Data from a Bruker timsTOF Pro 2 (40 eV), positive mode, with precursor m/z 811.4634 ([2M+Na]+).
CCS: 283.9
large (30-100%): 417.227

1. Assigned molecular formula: C23H30N4O2
2. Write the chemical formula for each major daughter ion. 417.227 C23H30N4NaO2+
